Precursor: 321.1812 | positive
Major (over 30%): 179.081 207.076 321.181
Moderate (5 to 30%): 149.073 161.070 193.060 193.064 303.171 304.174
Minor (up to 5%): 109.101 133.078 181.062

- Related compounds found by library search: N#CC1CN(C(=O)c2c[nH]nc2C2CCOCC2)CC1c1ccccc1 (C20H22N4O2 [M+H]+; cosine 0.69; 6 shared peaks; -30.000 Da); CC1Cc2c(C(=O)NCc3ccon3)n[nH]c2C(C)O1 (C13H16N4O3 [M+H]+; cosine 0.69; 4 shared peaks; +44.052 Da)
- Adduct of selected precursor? [M+H]+
- Neutral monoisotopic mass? 320.1736
- Give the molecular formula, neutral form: C17H24N2O4
- Exercise: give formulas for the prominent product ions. 303.171 C17H23N2O3+, 207.076 C10H11N2O3+, 193.060 C9H9N2O3+, 181.062 C8H9N2O3+, 179.081 C9H11N2O2+, 161.070 C9H9N2O+, 133.078 C8H9N2+, 109.101 C8H13+
- Deduced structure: CCC1(CC)C(OC)CC1N(C)C(=O)c1ccnc(C(=O)O)c1
- Instrument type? Bruker timsTOF Pro 2
- Which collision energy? 20 eV
- Collision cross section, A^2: 181.4
